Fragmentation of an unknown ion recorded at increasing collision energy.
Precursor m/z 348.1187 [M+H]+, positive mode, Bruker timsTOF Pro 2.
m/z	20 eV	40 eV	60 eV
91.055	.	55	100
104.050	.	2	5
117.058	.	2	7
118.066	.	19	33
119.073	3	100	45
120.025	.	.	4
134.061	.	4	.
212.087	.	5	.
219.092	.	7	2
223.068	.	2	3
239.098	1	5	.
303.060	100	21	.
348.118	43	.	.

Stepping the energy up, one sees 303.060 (C15H12FN2O2S+) lose its lead to 91.055 (C7H7+).
Q: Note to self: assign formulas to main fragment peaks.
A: 303.060 C15H12FN2O2S+; 119.073 C8H9N+; 118.066 C8H8N+; 91.055 C7H7+
Q: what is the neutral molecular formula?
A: C17H18FN3O2S
Q: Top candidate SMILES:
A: Cc1ccc(CN(C)C)cc1NS(=O)(=O)c1ccc(C#N)cc1F
